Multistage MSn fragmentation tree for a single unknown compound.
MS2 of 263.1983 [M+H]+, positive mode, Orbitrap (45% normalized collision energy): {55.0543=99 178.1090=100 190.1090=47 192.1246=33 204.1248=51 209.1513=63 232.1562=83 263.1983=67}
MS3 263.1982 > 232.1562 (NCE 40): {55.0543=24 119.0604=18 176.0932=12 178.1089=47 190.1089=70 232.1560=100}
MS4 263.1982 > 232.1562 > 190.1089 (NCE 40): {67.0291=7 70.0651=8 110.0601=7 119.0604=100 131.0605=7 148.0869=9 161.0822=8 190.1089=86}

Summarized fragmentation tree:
C13H23N6+ -(CH5N)-> C12H18N5+ -(C3H6)-> C9H12N5+
1. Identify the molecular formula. C13H22N6
2. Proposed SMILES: CNC1CCN(c2cc(NCC3CC3)nc(N)n2)C1
3. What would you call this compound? Adriforant
